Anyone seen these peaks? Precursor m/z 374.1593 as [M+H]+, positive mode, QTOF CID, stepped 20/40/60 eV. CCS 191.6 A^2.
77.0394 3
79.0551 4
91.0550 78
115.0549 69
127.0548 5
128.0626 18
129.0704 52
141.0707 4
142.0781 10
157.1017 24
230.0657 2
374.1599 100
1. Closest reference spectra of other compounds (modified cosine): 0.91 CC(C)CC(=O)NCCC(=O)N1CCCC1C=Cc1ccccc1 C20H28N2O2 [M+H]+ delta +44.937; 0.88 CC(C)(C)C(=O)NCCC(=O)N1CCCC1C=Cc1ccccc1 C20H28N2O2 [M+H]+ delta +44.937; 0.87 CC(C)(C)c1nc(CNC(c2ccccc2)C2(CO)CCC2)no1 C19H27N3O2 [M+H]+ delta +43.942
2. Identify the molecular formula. C19H18F3N5
3. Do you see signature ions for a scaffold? 91.0550 = benzyl/tropylium; 77.0394 = phenyl
4. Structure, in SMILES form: Cc1cc(N2CCCC2C=Cc2ccccc2)n2nc(C(F)(F)F)nc2n1
